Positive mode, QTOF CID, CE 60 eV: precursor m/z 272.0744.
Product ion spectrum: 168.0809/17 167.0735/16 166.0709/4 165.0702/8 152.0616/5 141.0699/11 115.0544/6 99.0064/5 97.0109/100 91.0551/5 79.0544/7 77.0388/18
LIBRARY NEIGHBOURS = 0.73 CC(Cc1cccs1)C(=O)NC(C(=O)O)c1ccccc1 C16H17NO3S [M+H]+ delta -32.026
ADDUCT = [M+H-CH3OH]+
FORMULA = C16H17NO3S
FRAGMENTS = 97.0109 C5H5S+, 91.0551 C7H7+, 77.0388 C6H5+
DIAGNOSTIC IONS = 77.0388 = phenyl
SMILES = COC(=O)c1ccc(C)c(NC(=O)CCc2cccs2)c1
NAME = methyl 4-methyl-3-[3-(thiophen-2-yl)propanamido]benzoate
